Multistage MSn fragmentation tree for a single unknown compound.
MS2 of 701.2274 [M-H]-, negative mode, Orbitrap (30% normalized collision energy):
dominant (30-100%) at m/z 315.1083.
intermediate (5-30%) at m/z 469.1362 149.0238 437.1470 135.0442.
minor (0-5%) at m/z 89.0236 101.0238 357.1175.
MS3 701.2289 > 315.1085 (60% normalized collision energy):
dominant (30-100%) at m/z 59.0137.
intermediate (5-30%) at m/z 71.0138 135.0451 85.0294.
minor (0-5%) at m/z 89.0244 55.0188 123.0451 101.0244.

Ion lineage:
C31H41O18- -(C17H22O10)-> C14H19O8-
Formula: C31H42O18
Class: Saccharolipids
Np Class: Terpenoids > Monoterpenoids
Smiles: CC=C1C(OC2OC(CO)C(O)C(O)C2O)OC=C(C(=O)OC)C1CC(=O)OCC1OC(OCCc2ccc(O)c(O)c2)C(O)C(O)C1O
Name: Neonuezhenide
Main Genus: Ligustrum
